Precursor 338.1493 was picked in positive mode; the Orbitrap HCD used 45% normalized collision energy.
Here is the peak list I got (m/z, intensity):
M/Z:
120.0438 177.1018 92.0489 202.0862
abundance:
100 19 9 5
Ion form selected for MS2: [M+H]+
From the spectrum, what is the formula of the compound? C19H19N3O3
Annotation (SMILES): Cc1ccc(C(=O)NCCCNc2cc(=O)oc3ccccc23)cn1
